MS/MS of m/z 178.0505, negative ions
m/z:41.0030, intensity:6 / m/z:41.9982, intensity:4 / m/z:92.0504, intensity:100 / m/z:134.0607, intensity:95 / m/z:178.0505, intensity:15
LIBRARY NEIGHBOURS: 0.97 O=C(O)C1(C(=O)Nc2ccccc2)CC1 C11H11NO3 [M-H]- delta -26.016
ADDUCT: [M-H]-
CANDIDATE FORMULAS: C7H11F2NS (-1.4 ppm), C4H10ClN5O (+2.2 ppm), C9H9NO3 (-2.6 ppm)
FORMULA: C9H9NO3
FRAGMENTS: 134.0607 C8H8NO-, 92.0504 C6H6N-, 41.0030 C2HO-
DIAGNOSTIC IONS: 41.9982 = cyanate
RDBE: 6
CLASS: Benzene and substituted derivatives
NAME: 4-Acetamidobenzoic acid
SMILES: CC(=O)Nc1ccc(C(=O)O)cc1
REPORTED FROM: Baeospora myosura
INSTRUMENT: Orbitrap ID-X, MSn scans merged into one pseudo-MS2
COLLISION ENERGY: stepped or merged NCE 20/30/40/60
